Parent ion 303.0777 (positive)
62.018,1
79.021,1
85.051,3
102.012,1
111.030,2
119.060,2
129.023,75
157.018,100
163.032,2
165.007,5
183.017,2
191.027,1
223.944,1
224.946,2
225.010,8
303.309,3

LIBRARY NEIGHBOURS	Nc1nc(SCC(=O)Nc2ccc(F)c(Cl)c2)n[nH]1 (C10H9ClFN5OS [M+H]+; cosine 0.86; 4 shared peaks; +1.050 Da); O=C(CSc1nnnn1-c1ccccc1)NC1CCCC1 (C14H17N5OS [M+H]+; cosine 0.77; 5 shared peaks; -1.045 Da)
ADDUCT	[M+H]+
NEUTRAL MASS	302.0698
FORMULA	C11H10N8OS
PRECURSOR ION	C11H11N8OS+
SMILES	O=C(CSc1nnnn1-c1ccccc1)Nc1ncn[nH]1
INSTRUMENT	Orbitrap ID-X
COLLISION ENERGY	NCE 20
